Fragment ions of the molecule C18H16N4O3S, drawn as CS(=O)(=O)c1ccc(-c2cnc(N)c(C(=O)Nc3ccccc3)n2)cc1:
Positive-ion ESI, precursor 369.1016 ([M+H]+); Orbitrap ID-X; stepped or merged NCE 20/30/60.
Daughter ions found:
248.049 1.00 = C11H10N3O2S+
266.060 0.60
294.055 0.23
169.064 0.16
369.103 0.12 = C18H17N4O3S+
79.021 0.09
170.071 0.08 = C10H8N3+
132.044 0.07
351.092 0.07 = C18H15N4O2S+
164.131 0.04
221.039 0.03
